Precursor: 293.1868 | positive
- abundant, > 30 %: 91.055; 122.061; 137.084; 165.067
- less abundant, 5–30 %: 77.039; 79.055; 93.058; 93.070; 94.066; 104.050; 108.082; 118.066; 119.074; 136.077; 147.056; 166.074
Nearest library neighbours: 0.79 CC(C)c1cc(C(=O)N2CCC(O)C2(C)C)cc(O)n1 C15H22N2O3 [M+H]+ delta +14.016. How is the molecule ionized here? [M+H]+. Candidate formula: C16H24N2O3. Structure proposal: COC(C)(CNC(=O)c1cc(O)nc(C(C)C)c1)C1CC1. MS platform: Bruker timsTOF Pro 2. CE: 60 eV. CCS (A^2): 179.6.
